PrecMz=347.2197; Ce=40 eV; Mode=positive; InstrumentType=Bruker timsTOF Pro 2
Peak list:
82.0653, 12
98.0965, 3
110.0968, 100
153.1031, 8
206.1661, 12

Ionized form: [M+H]+. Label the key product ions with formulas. 206.1661 C12H20N3+, 110.0968 C7H12N+, 98.0965 C6H12N+, 82.0653 C5H8N+. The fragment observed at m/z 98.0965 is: C6H12N+. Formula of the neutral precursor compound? C17H26N6O2. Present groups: amide; tertiary amine; piperidine; pyrazole. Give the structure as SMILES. O=C(Cc1noc(CN2CCCCC2Cn2nc(C)cc2C)n1)NC. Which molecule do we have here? 2-[5-({2-[(3,5-dimethyl-1H-pyrazol-1-yl)methyl]piperidin-1-yl}methyl)-1,2,4-oxadiazol-3-yl]-N-methylacetamide.
